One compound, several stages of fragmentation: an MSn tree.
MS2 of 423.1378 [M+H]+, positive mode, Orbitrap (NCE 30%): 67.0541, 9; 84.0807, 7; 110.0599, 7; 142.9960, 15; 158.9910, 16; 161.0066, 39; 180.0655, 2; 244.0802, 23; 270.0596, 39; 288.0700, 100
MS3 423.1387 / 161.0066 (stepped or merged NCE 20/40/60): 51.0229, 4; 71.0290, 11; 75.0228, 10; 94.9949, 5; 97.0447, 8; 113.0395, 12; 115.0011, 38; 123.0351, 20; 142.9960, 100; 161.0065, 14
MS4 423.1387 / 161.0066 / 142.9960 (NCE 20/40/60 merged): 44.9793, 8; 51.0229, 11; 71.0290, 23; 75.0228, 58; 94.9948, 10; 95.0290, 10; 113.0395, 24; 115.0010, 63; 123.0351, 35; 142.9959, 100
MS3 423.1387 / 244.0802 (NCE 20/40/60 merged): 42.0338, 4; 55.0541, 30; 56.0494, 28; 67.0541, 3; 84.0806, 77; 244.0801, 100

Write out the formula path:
C20H24FN2O5S+, minus C14H18N2O3 gives C6H6FO2S+, minus H2O gives C6H4FOS+
C20H24FN2O5S+, minus C9H9NO3 gives C11H15FNO2S+
- Give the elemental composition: C20H23FN2O5S
- In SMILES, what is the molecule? COc1cccc(NC(=O)N2CCC(S(=O)(=O)c3ccc(F)cc3)CC2)c1OC
